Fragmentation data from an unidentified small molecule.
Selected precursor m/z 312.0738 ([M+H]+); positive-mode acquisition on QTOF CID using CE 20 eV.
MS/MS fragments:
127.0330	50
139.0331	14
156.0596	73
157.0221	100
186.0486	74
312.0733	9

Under [M+H]+, neutral M equals 312.0738 - 1.0073 = 311.0665 Da.
Taking C14H15ClFN3S from the 59 candidates at 10 ppm (+1.9 ppm error, RDBE 8).
Taking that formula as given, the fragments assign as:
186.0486 C9H10ClFN+, loss of C5H6N2S
157.0221 C8H7ClF+, loss of C6H9N3S
156.0596 C6H10N3S+, loss of C8H6ClF
139.0331 C6H7N2S+, loss of C8H9ClFN
127.0330 C5H7N2S+, loss of C9H9ClFN
Best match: [1-(2-chloro-6-fluorophenyl)ethyl][(5-cyclopropyl-1,3,4-thiadiazol-2-yl)methyl]amine (C14H15ClFN3S), SMILES c1(C(C)NCc2nnc(C3CC3)s2)c(F)cccc1Cl
